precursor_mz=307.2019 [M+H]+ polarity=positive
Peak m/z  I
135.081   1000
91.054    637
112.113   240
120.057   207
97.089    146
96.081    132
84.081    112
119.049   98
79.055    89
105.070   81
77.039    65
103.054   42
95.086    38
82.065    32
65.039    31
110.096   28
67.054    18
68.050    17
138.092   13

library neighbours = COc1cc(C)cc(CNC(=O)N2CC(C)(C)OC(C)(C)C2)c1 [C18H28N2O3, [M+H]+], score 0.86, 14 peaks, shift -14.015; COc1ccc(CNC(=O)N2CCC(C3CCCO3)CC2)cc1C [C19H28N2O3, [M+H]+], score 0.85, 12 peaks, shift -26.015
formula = C17H26N2O3
diagnostic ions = 91.054 = benzyl/tropylium, 77.039 = phenyl
rdbe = 6
smiles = COc1ccc(CNC(=O)N2CCCC2C(C)(C)O)cc1C
instrument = Bruker timsTOF Pro 2
collision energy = 60 eV
ccs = 181.0
